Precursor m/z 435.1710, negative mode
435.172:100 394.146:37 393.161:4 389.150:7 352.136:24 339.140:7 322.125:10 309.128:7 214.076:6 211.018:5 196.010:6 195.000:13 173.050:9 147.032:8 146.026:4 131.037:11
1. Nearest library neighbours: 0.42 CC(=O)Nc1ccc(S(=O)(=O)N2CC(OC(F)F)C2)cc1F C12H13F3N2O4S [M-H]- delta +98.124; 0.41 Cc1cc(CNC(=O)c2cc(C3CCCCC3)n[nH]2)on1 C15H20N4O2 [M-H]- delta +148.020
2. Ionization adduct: [M-H]-
3. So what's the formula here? C20H28N4O5S
4. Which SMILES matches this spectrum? CCC(CO)N1CCN(S(=O)(=O)c2cccc(C(=O)Nc3c(C)noc3C)c2)CC1
5. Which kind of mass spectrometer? Bruker timsTOF Pro 2
6. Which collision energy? 20/40/60 eV combined
7. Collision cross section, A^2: 200.3
